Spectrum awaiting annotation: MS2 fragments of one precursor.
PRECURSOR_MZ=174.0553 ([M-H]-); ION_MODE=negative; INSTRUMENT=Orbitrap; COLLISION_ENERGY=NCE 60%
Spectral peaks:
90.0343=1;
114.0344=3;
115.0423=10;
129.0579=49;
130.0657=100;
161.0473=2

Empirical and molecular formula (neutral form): C10H9NO2. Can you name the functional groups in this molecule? carboxylic acid; benzene ring; indole. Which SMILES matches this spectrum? Cc1cccc2[nH]c(C(=O)O)cc12.
